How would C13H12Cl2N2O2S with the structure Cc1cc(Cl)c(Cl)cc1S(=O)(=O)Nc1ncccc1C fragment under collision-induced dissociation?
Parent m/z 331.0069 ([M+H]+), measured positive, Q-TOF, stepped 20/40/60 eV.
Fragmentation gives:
strong (>30%): 108.0685 [C6H8N2+] 331.0072 [C13H13Cl2N2O2S+]
medium (5-30%): 80.0494 [C5H6N+] 81.0572 91.0416 [C6H5N+] 107.0606 [C6H7N2+] 158.9767 [C7H5Cl2+]
CCS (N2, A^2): 169.4
